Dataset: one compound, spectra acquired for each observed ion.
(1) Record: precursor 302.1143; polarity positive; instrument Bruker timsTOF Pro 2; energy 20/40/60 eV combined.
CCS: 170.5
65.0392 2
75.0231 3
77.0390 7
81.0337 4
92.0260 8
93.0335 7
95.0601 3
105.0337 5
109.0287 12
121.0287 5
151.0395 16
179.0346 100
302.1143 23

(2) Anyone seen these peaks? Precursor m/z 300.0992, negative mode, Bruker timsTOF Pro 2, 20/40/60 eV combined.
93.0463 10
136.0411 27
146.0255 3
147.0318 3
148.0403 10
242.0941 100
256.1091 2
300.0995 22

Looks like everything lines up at 301.1070 from 302.1143 as [M+H]+; 301.1065 from 300.0992 as [M-H]- neutral.
Best-fit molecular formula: C15H15N3O4. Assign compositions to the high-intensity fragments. from the [M-H]- precursor, 242.0941 C13H12N3O2-; 148.0403 C8H6NO2-; 136.0411 C7H6NO2-; 93.0463 C5H5N2-. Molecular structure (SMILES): O=C(O)COc1cccc(C(=O)N2CCc3[nH]ncc3C2)c1.
